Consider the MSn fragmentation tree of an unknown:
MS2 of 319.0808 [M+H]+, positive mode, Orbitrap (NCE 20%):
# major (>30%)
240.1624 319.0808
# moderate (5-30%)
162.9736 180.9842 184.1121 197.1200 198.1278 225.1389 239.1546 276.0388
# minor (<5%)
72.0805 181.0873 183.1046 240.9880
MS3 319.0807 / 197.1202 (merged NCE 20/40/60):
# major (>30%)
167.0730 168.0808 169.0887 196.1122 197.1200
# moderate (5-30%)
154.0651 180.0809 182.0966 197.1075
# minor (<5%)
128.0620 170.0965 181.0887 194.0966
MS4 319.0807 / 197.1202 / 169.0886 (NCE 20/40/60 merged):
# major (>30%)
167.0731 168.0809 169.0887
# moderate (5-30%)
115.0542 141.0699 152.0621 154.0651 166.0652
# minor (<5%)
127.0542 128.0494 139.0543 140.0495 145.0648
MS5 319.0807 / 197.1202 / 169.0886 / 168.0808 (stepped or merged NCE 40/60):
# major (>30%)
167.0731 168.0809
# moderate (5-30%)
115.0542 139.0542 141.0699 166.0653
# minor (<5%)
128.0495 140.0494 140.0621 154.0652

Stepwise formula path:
C16H20BrN2+, minus C2H5BrN gives C14H15N+, minus C2H4 gives C12H11N+, minus H gives C12H10N+
FORMULA	C16H19BrN2
NAME	Antidepressant agent 1
SMILES	CCN1CCn2c3c(c4cc(Br)ccc42)CCCC31
